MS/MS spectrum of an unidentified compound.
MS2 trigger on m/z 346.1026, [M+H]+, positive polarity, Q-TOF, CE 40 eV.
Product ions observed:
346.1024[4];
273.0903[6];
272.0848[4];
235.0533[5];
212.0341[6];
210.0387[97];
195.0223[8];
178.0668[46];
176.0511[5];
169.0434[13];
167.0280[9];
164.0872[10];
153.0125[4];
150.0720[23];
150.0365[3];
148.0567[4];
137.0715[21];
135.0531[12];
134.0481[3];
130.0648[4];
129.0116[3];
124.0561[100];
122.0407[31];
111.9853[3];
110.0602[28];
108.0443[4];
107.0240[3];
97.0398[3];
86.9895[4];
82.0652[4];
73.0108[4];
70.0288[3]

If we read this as [M+H]+, the neutral should be 346.1026 - 1.0073 = 345.0953 Da.
formula_candidates=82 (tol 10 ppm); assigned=C17H16FN3O2S; error=+1.7 ppm; rdbe=11
Subformula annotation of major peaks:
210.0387 C10H9FNOS+, loss of C7H8N2O
178.0668 C10H9FNO+, loss of C7H8N2OS
150.0720 C9H9FN+, loss of C8H8N2O2S
124.0561 C7H7FN+, loss of C10H10N2O2S
122.0407 C7H5FN+, loss of C10H12N2O2S
Which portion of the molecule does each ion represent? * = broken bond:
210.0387 *SC1CCN(c2ccccc2F)C1=O
178.0668 *C1CCN(c2ccccc2F)C1=O
124.0561 *CN(*)c1ccccc1F
122.0407 *CN(*)c1ccccc1F
It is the C17H16FN3O2S compound drawn as O=C1C(Sc2nc(=O)ccn2C2CC2)CCN1c1ccccc1F.
